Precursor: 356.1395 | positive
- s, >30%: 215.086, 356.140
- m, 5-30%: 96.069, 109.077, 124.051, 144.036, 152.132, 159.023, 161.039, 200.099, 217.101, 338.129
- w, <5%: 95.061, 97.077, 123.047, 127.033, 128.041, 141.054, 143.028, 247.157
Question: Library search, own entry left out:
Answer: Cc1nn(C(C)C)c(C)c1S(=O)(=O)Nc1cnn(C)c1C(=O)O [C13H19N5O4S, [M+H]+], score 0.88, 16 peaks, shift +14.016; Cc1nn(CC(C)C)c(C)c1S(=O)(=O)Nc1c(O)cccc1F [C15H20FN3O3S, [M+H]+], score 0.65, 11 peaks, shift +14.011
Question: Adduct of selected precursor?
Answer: [M+H]+
Question: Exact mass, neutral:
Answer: 355.1314
Question: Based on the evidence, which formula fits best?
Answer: C14H21N5O4S
Question: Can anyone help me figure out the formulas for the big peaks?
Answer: 338.129 C14H20N5O3S+; 217.101 C9H17N2O2S+; 215.086 C9H15N2O2S+; 152.132 C9H16N2+; 124.051 C5H6N3O+
Question: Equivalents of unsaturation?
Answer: 7
Question: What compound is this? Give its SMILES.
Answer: Cc1nn(CC(C)C)c(C)c1S(=O)(=O)Nc1cnn(C)c1C(=O)O
Question: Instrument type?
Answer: Bruker timsTOF Pro 2
Question: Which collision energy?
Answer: 20/40/60 eV combined
Question: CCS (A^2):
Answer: 177.6
